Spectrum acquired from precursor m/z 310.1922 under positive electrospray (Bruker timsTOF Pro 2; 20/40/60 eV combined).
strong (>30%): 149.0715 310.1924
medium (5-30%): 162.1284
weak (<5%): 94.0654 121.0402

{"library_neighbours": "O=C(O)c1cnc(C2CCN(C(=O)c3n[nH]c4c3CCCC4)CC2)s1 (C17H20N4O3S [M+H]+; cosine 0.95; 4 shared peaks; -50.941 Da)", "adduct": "[M+H]+", "formula": "C19H23N3O", "fragments": "162.1284 C11H16N+, 149.0715 C8H9N2O+", "rdbe": "10", "groups": "amide, benzene ring, pyrrolidine, pyrazole", "smiles": "O=C(c1[nH]nc2c1CCCC2)N1CCC(Cc2ccccc2)C1"}
